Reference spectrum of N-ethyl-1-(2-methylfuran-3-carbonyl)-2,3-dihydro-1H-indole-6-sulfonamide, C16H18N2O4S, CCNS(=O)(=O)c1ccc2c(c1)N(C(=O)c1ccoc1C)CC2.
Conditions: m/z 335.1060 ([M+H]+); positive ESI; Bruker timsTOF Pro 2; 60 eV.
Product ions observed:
109.0289 999 C6H5O2+
170.0971 75 C12H12N+
154.0664 60 C11H8N+
128.0626 49
180.0818 46 C13H10N+
152.0589 46
168.0813 40 C12H10N+
155.0727 32
